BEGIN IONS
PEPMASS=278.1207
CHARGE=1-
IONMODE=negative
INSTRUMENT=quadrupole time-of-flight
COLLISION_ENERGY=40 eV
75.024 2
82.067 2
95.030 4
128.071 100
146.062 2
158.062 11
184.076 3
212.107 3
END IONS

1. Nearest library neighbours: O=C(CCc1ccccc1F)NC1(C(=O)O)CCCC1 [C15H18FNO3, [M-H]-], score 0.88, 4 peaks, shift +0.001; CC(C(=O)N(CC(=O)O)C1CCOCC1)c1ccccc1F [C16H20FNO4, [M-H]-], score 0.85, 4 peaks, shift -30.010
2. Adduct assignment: [M-H]-
3. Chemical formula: C15H18FNO3
4. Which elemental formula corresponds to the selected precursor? C15H17FNO3-
5. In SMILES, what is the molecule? CC(C(=O)N1CCCCC1C(=O)O)c1ccccc1F
